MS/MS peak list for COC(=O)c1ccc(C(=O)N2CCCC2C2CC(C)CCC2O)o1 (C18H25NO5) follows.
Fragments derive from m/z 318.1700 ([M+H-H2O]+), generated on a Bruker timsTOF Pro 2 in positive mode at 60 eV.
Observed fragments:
strong (over 30%): m/z 153.018 [C7H5O4+]
medium (5 to 30%): m/z 69.034 [C4H5O+] / 77.039 [C6H5+] / 79.055 [C6H7+] / 81.070 [C6H9+] / 91.054 [C7H7+] / 93.070 [C7H9+] / 95.013 [C5H3O2+] / 95.086 [C7H11+] / 125.023 [C6H5O3+]
weak (up to 5%): m/z 67.055 [C5H7+]
CCS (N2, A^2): 176.0
